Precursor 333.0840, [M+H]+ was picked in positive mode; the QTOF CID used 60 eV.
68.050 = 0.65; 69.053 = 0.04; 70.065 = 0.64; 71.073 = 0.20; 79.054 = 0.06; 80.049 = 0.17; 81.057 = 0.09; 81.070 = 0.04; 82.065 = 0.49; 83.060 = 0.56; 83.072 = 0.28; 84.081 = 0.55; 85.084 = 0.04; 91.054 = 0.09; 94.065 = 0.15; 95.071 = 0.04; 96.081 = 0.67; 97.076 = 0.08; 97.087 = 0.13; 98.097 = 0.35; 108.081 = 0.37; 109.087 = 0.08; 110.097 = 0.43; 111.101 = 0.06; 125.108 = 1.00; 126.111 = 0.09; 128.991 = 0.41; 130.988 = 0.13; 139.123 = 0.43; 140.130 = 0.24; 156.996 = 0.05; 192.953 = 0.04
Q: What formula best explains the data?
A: C14H18ClFN2O2S
Q: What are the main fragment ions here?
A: 139.123 C8H15N2+; 125.108 C7H13N2+; 110.097 C7H12N+; 96.081 C6H10N+; 84.081 C5H10N+; 82.065 C5H8N+; 70.065 C4H8N+; 68.050 C4H6N+
Q: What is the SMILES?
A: CN(C1CN2CCC1CC2)S(=O)(=O)c1cc(F)cc(Cl)c1
